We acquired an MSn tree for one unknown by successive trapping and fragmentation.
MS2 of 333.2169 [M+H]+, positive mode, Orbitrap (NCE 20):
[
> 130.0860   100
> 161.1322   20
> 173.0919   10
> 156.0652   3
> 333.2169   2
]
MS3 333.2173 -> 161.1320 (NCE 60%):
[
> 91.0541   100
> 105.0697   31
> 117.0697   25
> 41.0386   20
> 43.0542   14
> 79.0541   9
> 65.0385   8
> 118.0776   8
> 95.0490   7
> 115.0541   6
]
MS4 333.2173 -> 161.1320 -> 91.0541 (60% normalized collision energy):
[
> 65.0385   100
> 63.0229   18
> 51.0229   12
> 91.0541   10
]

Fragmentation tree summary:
C19H29N2O3+ -(C7H12N2O3)-> C12H17+
Formula	C19H28N2O3
Name	N-{1-[4-(propan-2-yl)phenyl]propyl}-3,9-dioxa-7-azabicyclo[3.3.1]nonane-7-carboxamide
Smiles	CCC(NC(=O)N1CC2COCC(C1)O2)c1ccc(C(C)C)cc1
